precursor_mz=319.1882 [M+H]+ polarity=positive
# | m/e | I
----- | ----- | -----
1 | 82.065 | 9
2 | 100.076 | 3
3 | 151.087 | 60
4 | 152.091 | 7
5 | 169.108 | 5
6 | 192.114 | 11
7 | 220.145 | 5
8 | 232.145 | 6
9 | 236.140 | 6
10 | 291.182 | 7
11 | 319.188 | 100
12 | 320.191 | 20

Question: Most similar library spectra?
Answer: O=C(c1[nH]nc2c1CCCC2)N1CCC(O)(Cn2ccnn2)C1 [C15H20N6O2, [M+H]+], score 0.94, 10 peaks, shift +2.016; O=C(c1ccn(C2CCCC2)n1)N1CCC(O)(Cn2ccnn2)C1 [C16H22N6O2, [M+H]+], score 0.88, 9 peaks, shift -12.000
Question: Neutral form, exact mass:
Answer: 318.1804
Question: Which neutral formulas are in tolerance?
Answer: C10H25F3N6S (-1.3 ppm), C15H22N6O2 (+1.6 ppm), C10H23ClN10 (+4.3 ppm); 24 CHNOPSFCl formulas within 10 ppm
Question: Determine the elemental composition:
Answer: C15H22N6O2
Question: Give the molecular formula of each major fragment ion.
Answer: 236.140 C12H18N3O2+; 232.145 C13H18N3O+; 192.114 C10H14N3O+; 151.087 C8H11N2O+; 82.065 C5H8N+
Question: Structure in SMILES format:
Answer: CC(C)(C)c1cc(C(=O)N2CCC(O)(Cn3ccnn3)C2)[nH]n1
Question: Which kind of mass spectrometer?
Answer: Bruker timsTOF Pro 2
Question: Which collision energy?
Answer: 20 eV
Question: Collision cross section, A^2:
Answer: 177.2
